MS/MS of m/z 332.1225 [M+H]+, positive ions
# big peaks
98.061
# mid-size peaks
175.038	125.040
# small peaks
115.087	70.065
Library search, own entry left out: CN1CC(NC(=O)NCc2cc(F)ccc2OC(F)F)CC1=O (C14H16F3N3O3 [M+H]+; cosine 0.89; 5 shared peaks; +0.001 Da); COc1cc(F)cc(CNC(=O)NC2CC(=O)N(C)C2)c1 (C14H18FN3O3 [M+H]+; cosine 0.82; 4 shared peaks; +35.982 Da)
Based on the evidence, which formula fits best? C14H16F3N3O3
Groups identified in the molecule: lactam, urea, benzene ring, aryl fluoride
Output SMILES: c1cc(CNC(=O)NC2CC(=O)N(C)C2)cc(F)c1OC(F)F
Which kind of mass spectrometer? Bruker timsTOF Pro 2
Energy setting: 40 eV
Collision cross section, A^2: 167.5
